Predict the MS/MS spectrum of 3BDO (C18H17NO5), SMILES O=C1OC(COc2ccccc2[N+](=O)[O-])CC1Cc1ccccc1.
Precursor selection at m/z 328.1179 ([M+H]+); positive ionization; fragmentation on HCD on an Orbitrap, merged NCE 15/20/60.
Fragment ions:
mass_to_charge = [91.054, 117.070, 128.062, 133.065, 143.085, 145.065, 171.081, 189.091]
intensity = [30, 51, 20, 20, 45, 100, 23, 27]
ion = ["C7H7+", "C9H9+", "C10H8+", "C9H9O+", "C11H11+", "C10H9O+", "C12H11O+", "C12H13O2+"]
